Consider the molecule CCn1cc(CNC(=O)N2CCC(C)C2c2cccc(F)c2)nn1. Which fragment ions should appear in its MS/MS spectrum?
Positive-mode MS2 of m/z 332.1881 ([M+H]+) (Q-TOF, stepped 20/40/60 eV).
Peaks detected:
109.0454: 44 = C7H6F+
115.0548: 10
123.0611: 12 = C8H8F+
135.0610: 38 = C9H8F+
148.0687: 10 = C10H9F+
153.0775: 70 = C6H9N4O+
163.0913: 53 = C11H12F+
164.0904: 12
178.1032: 42 = C11H13FN+
180.1186: 100 = C11H15FN+
206.0979: 27 = C12H13FNO+
332.1885: 25 = C17H23FN5O+
